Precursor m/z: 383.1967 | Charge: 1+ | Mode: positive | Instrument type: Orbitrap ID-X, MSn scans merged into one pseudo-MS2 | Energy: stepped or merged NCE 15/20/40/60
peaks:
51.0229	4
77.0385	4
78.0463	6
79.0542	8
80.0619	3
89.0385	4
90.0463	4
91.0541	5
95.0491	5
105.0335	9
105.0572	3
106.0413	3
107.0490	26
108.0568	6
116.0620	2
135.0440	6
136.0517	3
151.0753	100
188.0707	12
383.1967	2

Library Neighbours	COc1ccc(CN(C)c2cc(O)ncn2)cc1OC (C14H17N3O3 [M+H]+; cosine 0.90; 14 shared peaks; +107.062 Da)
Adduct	[M+H]+
Candidate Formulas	C22H26N2O4 (+0.4 ppm), C20H28F2N2OS (+1.0 ppm), C10H26F4N8OS (+2.0 ppm), C23H22N6 (-3.1 ppm), C17H26F4N2O3 (+3.8 ppm); 34 CHNOPSFCl formulas within 5 ppm
Formula	C22H26N2O4
Groups	amide, lactam, methoxy, benzene ring
Smiles	CCN(Cc1ccc(OC)c(OC)c1)C(=O)c1ccc2c(c1)CCCC(=O)N2
